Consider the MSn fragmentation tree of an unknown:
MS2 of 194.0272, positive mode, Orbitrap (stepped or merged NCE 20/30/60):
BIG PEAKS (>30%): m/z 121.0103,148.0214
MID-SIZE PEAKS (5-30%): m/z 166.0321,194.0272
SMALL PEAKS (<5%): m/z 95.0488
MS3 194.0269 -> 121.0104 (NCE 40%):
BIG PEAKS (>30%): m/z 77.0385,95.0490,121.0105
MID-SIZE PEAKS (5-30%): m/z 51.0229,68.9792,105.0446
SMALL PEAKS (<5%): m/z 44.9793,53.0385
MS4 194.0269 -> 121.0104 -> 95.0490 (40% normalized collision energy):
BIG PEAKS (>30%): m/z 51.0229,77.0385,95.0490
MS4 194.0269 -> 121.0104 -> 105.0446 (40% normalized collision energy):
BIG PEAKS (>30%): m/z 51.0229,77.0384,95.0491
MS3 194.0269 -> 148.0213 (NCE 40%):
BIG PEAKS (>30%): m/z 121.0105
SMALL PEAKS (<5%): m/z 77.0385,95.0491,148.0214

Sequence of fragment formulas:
C9H8NO2S+ -(CH2O2)-> C8H6NS+
{"adduct": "[M+H]+", "formula": "C9H7NO2S", "smiles": "O=C(O)Cc1nsc2ccccc12", "name": "1,2-Benzisothiazole-3-acetic acid"}
